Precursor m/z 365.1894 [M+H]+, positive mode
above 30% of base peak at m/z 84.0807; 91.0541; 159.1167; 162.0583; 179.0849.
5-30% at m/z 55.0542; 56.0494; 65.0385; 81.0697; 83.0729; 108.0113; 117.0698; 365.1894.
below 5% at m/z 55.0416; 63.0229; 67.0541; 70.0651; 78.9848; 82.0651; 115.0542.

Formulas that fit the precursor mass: C19H28N2O3S (+0.2 ppm), C9H24ClF3N10 (-1.3 ppm), C17H30FO5P (+1.7 ppm), C14H29ClN6OS (+2.5 ppm), C16H26F6O2 (-4.3 ppm); 30 CHNOPSFCl formulas within 5 ppm. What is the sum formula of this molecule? C19H28N2O3S. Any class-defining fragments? 91.0541 = benzyl/tropylium. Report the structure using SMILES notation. CS(=O)(=O)N1CCCC1CNC(=O)C1CCC(c2ccccc2)CC1. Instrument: Orbitrap ID-X, MSn scans merged into one pseudo-MS2. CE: NCE 20/30/40/60 merged.
